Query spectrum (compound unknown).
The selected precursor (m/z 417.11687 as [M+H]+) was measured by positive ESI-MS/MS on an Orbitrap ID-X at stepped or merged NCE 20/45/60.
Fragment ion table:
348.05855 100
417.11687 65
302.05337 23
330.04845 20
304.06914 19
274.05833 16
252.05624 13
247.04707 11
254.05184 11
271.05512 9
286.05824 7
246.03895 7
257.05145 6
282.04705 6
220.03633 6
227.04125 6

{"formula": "C20H15F3N4O3", "smiles": "NC1C2CN(c3nc4c(cc3F)c(=O)c(C(=O)O)cn4-c3ccc(F)cc3F)CC12", "name": "Trovafloxacin"}
